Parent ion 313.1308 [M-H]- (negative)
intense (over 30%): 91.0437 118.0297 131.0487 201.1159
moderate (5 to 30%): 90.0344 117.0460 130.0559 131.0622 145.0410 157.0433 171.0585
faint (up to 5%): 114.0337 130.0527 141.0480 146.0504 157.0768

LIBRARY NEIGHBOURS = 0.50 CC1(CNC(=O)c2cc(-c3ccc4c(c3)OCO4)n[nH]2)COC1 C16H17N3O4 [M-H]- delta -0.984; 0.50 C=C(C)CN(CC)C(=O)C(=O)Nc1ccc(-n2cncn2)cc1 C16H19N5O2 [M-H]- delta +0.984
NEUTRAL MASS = 314.1379
FORMULA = C16H18N4O3
SMILES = CC(CC(=O)Nc1ccc(-n2cc(C(=O)O)nn2)cc1)C1CC1
INSTRUMENT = Bruker timsTOF Pro 2
COLLISION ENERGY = 60 eV
CCS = 181.8
